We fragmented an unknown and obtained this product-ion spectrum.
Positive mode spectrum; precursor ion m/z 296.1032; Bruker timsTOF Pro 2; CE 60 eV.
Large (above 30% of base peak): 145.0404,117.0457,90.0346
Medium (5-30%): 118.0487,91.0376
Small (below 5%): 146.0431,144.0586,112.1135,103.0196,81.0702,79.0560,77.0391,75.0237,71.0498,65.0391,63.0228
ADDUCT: [M+H]+
PRECURSOR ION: C16H14N3O3+
FORMULA: C16H13N3O3
RDBE: 12
NAME: methyl 4-{imidazo[1,2-a]pyridine-2-amido}benzoate
SMILES: COC(=O)c1ccc(NC(=O)c2cn3ccccc3n2)cc1
